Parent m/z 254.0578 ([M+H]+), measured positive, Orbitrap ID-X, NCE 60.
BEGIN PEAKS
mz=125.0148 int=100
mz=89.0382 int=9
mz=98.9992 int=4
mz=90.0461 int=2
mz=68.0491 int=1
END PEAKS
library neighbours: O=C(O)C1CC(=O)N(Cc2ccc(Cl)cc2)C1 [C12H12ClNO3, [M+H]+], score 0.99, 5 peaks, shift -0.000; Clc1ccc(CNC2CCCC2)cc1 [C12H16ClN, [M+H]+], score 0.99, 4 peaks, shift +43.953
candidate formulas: C12H12ClNO3 (-0.2 ppm), C5H11F4N3O2S (-1.1 ppm), C11H4FN7 (-2.8 ppm), C8H13FNO5P (-4.0 ppm); 14 CHNOPSFCl formulas within 5 ppm
formula: C12H12ClNO3
fragments: 125.0148 C7H6Cl+; 89.0382 C7H5+
groups: carboxylic acid; lactam; benzene ring; aryl chloride
smiles: O=C(O)C1CC(=O)N(Cc2ccccc2Cl)C1
